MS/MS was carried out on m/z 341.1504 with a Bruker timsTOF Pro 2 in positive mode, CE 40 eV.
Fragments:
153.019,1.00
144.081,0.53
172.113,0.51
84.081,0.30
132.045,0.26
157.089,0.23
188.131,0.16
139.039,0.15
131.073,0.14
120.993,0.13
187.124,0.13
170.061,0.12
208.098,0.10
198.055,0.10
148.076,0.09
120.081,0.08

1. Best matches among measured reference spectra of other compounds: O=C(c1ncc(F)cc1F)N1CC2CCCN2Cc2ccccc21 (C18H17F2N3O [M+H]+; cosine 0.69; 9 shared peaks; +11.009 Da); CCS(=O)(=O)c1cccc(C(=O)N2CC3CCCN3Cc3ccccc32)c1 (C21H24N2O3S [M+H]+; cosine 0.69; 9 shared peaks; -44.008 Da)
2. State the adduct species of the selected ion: [M+H]+
3. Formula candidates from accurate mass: C19H20N2O4 (+2.4 ppm), C20H21FN2S (+6.4 ppm), C11H22ClF5N4 (-6.4 ppm), C16H21F5O2 (-9.0 ppm), C12H25N2O7P (+9.4 ppm); 62 CHNOPSFCl formulas within 10 ppm
4. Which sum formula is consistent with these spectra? C19H20N2O4
5. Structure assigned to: methyl 5-{3,9-diazatricyclo[8.4.0.0,3,7]tetradeca-1(14),10,12-triene-9-carbonyl}furan-3-carboxylate
6. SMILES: COC(=O)c1coc(C(=O)N2CC3CCCN3Cc3ccccc32)c1
